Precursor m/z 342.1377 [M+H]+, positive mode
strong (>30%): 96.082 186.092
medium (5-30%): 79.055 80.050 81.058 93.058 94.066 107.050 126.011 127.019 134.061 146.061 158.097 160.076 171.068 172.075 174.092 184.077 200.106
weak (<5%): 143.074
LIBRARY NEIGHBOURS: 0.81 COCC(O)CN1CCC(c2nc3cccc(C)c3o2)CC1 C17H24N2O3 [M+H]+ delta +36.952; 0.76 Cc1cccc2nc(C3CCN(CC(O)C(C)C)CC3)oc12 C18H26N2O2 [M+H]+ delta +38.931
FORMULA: C19H20ClN3O
FRAGMENTS: 186.092 C12H12NO+, 174.092 C11H12NO+, 171.068 C8H12ClN2+, 134.061 C8H8NO+, 127.019 C9H3O+, 96.082 C6H10N+, 94.066 C6H8N+, 80.050 C5H6N+
SMILES: Cc1cccc2nc(C3CCN(Cc4ncccc4Cl)CC3)oc12
NAME: 2-{1-[(3-chloropyridin-2-yl)methyl]piperidin-4-yl}-7-methyl-1,3-benzoxazole
INSTRUMENT: Bruker timsTOF Pro 2
COLLISION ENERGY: 60 eV
CCS: 187.4
